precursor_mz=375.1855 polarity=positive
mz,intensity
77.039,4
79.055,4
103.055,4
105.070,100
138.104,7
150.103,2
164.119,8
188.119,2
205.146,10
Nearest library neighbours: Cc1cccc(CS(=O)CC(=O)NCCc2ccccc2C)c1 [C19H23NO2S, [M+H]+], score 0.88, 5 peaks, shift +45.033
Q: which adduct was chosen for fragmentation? [M+H]+
Possible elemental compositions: C11H28ClFN8OS (+0.8 ppm), C19H26N4O2S (+1.5 ppm), C18H28ClF5 (-4.7 ppm), C12H29ClFN6O2P (+5.4 ppm), C20H27N2O3P (+6.1 ppm); 78 CHNOPSFCl formulas within 10 ppm
Formula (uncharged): C19H26N4O2S
Diagnostic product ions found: 77.039 = phenyl
Inferred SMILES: Cc1cccc(CS(=O)(=O)N2CCN(c3nccc(C(C)C)n3)CC2)c1
MS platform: Bruker timsTOF Pro 2
Collision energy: 40 eV
CCS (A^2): 187.2
